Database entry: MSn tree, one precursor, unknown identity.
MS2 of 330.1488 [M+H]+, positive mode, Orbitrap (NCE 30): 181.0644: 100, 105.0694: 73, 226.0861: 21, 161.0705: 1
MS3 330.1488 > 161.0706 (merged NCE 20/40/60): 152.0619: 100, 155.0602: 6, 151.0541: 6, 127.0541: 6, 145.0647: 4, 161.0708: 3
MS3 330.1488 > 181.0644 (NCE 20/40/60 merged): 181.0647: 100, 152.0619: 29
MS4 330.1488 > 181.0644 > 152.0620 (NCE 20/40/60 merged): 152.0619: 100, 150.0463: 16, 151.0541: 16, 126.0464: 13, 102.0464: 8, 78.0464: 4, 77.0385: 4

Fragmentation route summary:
C22H20NO2+ -(C9H11NO)-> C13H9O+ -(CHO)-> C12H8+
Which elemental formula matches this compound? C22H19NO2. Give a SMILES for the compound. CC(NC(=O)C1c2ccccc2Oc2ccccc21)c1ccccc1.
